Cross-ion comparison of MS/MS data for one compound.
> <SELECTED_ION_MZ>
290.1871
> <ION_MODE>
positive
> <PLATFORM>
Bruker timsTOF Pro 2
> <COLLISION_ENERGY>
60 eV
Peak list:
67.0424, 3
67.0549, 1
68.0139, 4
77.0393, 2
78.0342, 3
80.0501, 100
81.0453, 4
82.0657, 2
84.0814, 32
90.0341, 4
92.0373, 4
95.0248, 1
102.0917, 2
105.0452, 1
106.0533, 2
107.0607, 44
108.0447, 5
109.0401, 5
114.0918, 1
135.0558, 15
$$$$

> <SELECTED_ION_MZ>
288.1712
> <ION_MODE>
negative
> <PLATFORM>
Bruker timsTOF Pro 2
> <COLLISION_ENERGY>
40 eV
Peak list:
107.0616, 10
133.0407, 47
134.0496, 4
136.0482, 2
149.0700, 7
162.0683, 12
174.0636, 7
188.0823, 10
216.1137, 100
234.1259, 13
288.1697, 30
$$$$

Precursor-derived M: 289.1798 from 290.1871 as [M+H]+, 289.1785 from 288.1712 as [M-H]-.
Suggest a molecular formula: C16H23N3O2
Major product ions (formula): from the [M-H]- precursor, 234.1259 C12H16N3O2-; 216.1137 C12H14N3O-; 188.0823 C10H10N3O-; 162.0683 C8H8N3O-; 133.0407 C7H5N2O-
Structure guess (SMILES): O=C(c1c[nH]nc1C1CC1)N1CCCC(OCC2CC2)C1
